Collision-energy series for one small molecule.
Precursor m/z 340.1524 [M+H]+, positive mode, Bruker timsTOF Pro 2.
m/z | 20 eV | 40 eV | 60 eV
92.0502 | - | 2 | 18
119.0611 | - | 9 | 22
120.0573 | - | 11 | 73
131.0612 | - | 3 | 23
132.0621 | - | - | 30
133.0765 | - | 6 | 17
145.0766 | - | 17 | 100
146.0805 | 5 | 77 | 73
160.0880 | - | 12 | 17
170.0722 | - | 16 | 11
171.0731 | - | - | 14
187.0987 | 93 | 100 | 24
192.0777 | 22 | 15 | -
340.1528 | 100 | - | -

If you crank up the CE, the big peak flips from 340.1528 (C16H18N7O2+) to 145.0766 (C9H9N2+).
- Main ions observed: 192.0777 C9H10N3O2+, 187.0987 C10H11N4+, 170.0722 C10H8N3+, 160.0880 C9H10N3+, 145.0766 C9H9N2+, 133.0765 C8H9N2+, 131.0612 C8H7N2+, 120.0573 C6H6N3+
- Which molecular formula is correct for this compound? C16H17N7O2
- SMILES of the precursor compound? Cc1cc2c(N3CC(Nc4ncc([N+](=O)[O-])cc4C)C3)nccn2n1
